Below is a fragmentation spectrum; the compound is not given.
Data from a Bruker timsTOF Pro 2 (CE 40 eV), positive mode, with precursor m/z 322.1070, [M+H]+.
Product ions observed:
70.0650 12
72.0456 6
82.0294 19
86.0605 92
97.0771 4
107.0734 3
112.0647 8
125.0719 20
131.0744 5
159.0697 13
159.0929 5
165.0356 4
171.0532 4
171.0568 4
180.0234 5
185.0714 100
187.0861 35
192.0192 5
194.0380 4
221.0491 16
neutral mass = 321.0993
fragments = 107.0734 C7H9N+; 86.0605 C4H8NO+; 72.0456 C3H6NO+; 70.0650 C4H8N+
formula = C14H16ClN5O2
smiles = Cc1ccc(NC(=O)c2cn(CC(=O)N(C)C)nn2)cc1Cl
